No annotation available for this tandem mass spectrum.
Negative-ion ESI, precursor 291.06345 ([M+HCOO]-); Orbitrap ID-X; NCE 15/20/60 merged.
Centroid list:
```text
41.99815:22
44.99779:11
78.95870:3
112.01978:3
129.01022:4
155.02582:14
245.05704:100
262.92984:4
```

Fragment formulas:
245.05704 C9H10FN2O5-; 155.02582 C6H4FN2O2-; 129.01022 C4H2FN2O2-; 41.99815 CNO-
Determine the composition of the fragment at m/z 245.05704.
C9H10FN2O5-
Which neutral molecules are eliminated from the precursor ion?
CH2O2 (formic acid from the adduct) to 245.05704
What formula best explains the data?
C9H11FN2O5
Groups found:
alcohol; pyrimidine; aryl fluoride
SMILES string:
O=c1[nH]c(=O)n(C2CC(O)C(CO)O2)cc1F
Compound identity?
floxuridine
